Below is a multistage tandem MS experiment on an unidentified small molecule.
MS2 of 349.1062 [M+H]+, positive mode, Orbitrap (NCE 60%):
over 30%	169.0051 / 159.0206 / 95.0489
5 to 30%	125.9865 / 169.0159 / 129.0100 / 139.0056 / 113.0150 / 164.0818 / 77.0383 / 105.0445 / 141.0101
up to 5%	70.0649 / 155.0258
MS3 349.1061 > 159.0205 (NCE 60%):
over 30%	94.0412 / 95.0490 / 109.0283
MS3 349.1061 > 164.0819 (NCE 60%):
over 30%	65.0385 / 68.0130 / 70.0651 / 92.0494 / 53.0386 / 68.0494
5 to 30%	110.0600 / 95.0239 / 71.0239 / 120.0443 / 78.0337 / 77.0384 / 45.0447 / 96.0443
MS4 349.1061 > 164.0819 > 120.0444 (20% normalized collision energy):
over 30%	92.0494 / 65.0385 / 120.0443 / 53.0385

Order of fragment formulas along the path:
C16H18ClN4O3+ -(C8H8ClNO2)-> C8H10N3O+ -(CH4N2)-> C7H6NO+
FORMULA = C16H17ClN4O3
SMILES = COc1cc(C(=O)NC2CCN(c3cc(=O)[nH]cn3)C2)ccc1Cl
